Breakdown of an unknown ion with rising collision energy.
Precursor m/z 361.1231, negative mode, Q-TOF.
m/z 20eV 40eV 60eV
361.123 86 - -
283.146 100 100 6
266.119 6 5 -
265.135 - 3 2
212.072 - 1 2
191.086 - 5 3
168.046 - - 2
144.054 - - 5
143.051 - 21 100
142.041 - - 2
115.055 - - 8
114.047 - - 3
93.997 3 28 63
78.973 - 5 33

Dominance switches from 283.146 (C17H19N2O2-) to 143.051 (C10H7O-) across the collision energy range.
1. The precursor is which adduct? [M-H]-
2. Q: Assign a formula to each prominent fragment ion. 283.146 C17H19N2O2-; 143.051 C10H7O-; 93.997 CH4NO2S-; 78.973 HNO2S-
3. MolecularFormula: C18H22N2O4S
4. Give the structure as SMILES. C(NS(C)(=O)=O)C1CCCCN1C(=O)c1cc2ccccc2cc1O
5. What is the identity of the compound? N-{[1-(3-hydroxynaphthalene-2-carbonyl)piperidin-2-yl]methyl}methanesulfonamide
